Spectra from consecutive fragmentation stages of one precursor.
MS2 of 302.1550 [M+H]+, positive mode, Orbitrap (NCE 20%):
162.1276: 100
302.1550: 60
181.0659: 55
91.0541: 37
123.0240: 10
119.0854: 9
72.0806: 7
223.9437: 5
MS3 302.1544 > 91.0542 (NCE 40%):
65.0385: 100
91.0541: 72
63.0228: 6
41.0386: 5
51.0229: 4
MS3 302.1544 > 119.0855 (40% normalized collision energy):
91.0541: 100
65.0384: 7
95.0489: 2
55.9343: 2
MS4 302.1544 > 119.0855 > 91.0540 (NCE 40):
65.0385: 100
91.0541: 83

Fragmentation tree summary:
C18H21FNO2+ -(C11H14FNO2)-> C7H7+
C18H21FNO2+ -(C9H10FNO2)-> C9H11+ -(C2H4)-> C7H7+
formula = C18H20FNO2
smiles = c1cccc(CN(C)CC(C)OC(=O)c2ccc(F)cc2)c1
